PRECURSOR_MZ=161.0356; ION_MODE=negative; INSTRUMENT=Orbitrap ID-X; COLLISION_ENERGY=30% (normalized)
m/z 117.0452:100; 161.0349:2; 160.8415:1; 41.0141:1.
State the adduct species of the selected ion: [M-H]-
What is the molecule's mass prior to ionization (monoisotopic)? 162.0429
Possible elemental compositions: C8H6N2O2 (-0.3 ppm)
Which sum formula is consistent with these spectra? C8H6N2O2
Can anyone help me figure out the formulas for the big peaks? 117.0452 C7H5N2-
Detected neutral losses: CO2 (carbon dioxide) to 117.0452
From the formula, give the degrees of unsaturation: 7
Structure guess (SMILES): O=C(O)c1cccc2cn[nH]c12
Identify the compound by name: 1H-Indazole-7-carboxylic acid
